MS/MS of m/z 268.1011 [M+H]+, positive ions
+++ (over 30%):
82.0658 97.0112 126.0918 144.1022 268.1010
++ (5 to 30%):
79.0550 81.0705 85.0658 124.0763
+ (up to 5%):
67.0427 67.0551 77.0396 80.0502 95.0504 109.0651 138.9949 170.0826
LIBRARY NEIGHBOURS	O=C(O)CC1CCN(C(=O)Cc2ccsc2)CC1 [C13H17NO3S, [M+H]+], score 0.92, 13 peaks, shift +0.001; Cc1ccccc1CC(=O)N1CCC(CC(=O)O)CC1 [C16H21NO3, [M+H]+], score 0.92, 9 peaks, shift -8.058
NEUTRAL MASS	267.0929
FORMULA	C13H17NO3S
PRECURSOR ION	C13H18NO3S+
FRAGMENTS	144.1022 C7H14NO2+; 126.0918 C7H12NO+; 97.0112 C5H5S+; 82.0658 C5H8N+; 81.0705 C6H9+
SMILES	O=C(O)CCC1CCN(C(=O)Cc2ccsc2)C1
INSTRUMENT	Bruker timsTOF Pro 2
COLLISION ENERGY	stepped 20/40/60 eV
CCS	159.8
